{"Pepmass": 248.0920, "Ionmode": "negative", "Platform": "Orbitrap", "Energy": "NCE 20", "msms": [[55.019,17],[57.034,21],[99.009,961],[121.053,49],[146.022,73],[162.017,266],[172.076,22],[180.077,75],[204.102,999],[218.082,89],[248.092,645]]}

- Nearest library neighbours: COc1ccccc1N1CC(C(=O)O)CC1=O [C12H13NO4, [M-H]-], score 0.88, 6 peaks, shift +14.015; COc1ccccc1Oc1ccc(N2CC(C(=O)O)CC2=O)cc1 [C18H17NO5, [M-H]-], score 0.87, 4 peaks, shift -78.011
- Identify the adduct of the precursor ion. [M-H]-
- Uncharged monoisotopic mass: 249.1001
- Anyone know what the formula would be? C13H15NO4
- Calculated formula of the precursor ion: C13H14NO4-
- Substructures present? carboxylic acid; lactam; methoxy; benzene ring
- Molecular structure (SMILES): COc1ccc(C)cc1N1CC(C(=O)O)CC1=O
